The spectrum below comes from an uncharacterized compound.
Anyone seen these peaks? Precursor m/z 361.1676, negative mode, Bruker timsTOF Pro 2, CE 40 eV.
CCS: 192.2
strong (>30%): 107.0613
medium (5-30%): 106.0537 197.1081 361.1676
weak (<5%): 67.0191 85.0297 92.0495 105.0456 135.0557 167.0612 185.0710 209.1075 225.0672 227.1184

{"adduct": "[M-H]-", "neutral_mass": "362.1743", "precursor_ion": "C21H21N4O2-", "fragments": "225.0672 C13H9N2O2-; 197.1081 C13H13N2-; 167.0612 C11H7N2-; 107.0613 C6H7N2-; 106.0537 C6H6N2-", "formula": "C21H22N4O2", "groups": "amide; benzene ring; pyridine; pyrazole", "smiles": "Cc1cc(NC(=O)C2CCOC2c2cnn(Cc3ccccc3)c2)ccn1"}
